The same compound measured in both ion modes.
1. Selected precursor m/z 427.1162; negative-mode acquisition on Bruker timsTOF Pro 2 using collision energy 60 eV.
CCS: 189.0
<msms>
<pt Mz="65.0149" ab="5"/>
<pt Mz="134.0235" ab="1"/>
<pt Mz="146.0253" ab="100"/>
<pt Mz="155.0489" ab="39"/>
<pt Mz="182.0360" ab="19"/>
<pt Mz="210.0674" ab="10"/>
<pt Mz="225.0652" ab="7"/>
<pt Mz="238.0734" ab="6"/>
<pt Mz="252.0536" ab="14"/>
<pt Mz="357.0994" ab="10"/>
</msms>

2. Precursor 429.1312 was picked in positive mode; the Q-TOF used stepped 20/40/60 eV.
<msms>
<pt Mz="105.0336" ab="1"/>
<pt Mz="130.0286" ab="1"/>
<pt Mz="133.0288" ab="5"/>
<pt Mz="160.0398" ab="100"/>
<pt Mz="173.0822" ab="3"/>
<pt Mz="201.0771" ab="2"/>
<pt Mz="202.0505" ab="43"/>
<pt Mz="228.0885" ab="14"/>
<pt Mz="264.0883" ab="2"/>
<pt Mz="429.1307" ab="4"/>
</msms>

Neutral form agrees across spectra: 428.1235 from 427.1162 as [M-H]-, 428.1239 from 429.1312 as [M+H]+.
What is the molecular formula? C22H16N6O4
What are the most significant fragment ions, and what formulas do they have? from the [M-H]- precursor, 252.0536 C12H6N5O2-, 238.0734 C12H8N5O-, 146.0253 C8H4NO2-, 65.0149 C3HN2-
Write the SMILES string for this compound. c1cc(NC(=O)CCN2C(=O)c3ccccc3C2=O)ccc1-n1ncc2c(=O)[nH]cnc21
